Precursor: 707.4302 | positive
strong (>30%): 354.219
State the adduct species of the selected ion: [2M+H]+. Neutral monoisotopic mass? 353.2103. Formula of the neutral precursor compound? C21H27N3O2. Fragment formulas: 354.219 C21H28N3O2+. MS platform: Bruker timsTOF Pro 2. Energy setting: 20 eV. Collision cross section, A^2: 265.8.
